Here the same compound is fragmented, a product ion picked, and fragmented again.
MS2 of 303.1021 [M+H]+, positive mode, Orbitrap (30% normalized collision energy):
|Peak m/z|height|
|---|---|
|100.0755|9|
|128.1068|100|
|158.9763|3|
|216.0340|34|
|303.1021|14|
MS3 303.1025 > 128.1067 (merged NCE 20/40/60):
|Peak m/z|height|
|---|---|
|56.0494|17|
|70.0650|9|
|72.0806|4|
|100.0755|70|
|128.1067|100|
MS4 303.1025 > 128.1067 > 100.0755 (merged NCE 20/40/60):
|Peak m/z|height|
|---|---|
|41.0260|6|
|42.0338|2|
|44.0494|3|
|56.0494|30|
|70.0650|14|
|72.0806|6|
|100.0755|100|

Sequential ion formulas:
C14H21Cl2N2O+ -(C7H7Cl2N)-> C7H14NO+ -(C2H4)-> C5H10NO+
Question: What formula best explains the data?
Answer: C14H20Cl2N2O
Question: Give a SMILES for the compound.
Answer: c1(Cl)cccc(Cl)c1CNCCCN1CCOCC1
